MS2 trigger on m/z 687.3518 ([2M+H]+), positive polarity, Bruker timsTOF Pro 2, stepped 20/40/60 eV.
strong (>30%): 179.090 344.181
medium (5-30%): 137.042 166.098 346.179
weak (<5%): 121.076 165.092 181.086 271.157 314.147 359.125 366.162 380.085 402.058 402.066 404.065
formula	C19H25N3OS
rdbe	9
smiles	c1cnccc1CN(C)C(=O)NC(C)c1ccc(SC(C)C)cc1
